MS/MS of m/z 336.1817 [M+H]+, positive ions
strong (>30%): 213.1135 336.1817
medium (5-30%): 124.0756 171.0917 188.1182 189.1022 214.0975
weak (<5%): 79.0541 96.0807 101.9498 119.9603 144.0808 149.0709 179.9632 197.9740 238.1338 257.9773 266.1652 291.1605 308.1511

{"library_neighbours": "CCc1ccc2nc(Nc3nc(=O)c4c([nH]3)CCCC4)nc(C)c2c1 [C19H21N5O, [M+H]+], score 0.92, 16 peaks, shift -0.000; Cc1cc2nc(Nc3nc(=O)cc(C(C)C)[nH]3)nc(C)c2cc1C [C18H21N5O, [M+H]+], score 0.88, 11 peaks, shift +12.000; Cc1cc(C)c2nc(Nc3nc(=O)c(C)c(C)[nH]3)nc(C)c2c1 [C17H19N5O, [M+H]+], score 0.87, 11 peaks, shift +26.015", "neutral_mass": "335.1746", "formula": "C19H21N5O", "rdbe": "12", "class": "Diazanaphthalenes / Benzodiazines", "smiles": "Cc1cc(C)c2nc(Nc3nc(=O)c4c([nH]3)CCCC4)nc(C)c2c1", "instrument": "Orbitrap ID-X", "collision_energy": "merged NCE 20/60"}
